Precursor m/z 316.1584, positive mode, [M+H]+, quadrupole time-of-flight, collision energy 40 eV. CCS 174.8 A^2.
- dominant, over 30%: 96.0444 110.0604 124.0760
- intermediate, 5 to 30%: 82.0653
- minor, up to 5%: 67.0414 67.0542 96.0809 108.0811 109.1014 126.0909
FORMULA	C15H25NO4S
GROUPS	alcohol
NAME	1-{[(3-ethyl-5-methyl-1,2-oxazol-4-yl)methanesulfonyl]methyl}-4-methylcyclohexan-1-ol
SMILES	C1CC(C)CCC1(O)CS(=O)(=O)Cc1c(CC)noc1C
